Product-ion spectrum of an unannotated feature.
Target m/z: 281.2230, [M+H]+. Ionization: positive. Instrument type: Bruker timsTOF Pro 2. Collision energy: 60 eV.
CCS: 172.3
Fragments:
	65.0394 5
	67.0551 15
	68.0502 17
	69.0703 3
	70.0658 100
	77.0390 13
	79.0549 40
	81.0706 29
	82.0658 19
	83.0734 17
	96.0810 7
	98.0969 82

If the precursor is [M+H]+, then M = 281.2230 - 1.0073 = 280.2157 Da.
Candidate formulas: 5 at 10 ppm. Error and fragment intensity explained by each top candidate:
C9H28N8S -0.1 ppm, 58%
C13H29FN2O3 -1.8 ppm, 13%
C16H28N2O2 +2.3 ppm, 100%
C11H29ClN6 +5.4 ppm, 0%
C9H25FN8O +7.8 ppm, 71%
With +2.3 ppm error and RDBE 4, C16H28N2O2 fits the fragments better than the alternatives.
Major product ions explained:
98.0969 C6H12N+, loss of C10H17NO2
83.0734 C5H9N+, loss of C11H20NO2
82.0658 C5H8N+, loss of C11H21NO2
81.0706 C6H9+, loss of C10H20N2O2
79.0549 C6H7+, loss of C10H22N2O2
70.0658 C4H8N+, loss of C12H21NO2
68.0502 C4H6N+, loss of C12H23NO2
Proposed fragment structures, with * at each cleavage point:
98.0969 *N(C)CC1(*)CCC1
83.0734 *NCC1(*)CCC1
82.0658 *NCC1(*)CCC1
The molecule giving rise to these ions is CN(CC1(O)CCC1)C(=O)NCC1(C2CCC2)CCC1 (C16H28N2O2).
